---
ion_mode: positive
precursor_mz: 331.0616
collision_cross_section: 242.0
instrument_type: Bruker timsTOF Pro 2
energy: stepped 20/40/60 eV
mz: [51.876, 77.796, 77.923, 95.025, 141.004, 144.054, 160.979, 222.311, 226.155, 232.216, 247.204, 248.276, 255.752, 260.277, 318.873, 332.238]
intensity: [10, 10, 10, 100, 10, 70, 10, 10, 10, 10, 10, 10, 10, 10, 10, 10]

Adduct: [M+H]+
Formula: C14H16Cl2N2O3
Fragments: 144.054 C5H8N2O3+; 95.025 C4H3N2O+
Groups: amide; benzene ring; pyrrolidine; aryl chloride
Smiles: CC(Oc1cc(Cl)cc(Cl)c1)C(=O)N1CCCC1C(N)=O
